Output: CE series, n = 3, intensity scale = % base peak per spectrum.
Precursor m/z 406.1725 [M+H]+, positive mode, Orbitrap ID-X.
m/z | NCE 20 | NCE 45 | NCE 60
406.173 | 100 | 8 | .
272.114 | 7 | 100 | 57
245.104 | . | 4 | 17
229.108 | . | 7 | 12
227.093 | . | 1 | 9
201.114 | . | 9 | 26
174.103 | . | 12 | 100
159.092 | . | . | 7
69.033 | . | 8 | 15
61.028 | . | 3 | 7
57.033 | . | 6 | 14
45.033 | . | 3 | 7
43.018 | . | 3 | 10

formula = C18H23N5O6
smiles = Cc1cc2nc3c(=O)[nH]c(=O)nc-3n(CC(O)C(O)C(O)CO)c2cc1N(C)C
name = Roseoflavin
reported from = Streptomyces coelicolor, Streptomyces albidoflavus
